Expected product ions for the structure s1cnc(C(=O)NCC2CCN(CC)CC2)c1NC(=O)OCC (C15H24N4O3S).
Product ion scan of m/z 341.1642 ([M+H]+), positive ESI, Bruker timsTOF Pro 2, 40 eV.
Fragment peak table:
    72.0817|21 C4H10N+
    84.0816|20 C5H10N+
    98.0970|49 C6H12N+
    124.1129|33 C8H14N+
    126.1284|999 C8H16N+
    126.9967|34 C4H3N2OS+
    143.1552|37 C8H19N2+
    152.9760|323 C5HN2O2S+
    169.1344|34 C9H17N2O+
    170.9866|92 C5H3N2O3S+
    199.0181|41
    295.1228|66 C13H19N4O2S+
Ion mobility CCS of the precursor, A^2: 179.5
